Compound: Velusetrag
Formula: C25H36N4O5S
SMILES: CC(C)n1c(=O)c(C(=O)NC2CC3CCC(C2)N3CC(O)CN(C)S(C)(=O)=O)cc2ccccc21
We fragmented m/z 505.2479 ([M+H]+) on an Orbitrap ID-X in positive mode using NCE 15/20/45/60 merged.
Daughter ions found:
mz,intensity
56.0493,10
91.0540,18
93.0696,29
95.0488,12
99.0914,11
122.0268,100
124.1118,12
126.1275,13
171.0552,21
172.0395,30
174.0553,10
183.0797,15
190.0498,68
213.1018,11
231.1127,14
232.0968,70
249.1261,11
275.1422,86
323.1754,17
505.2481,34
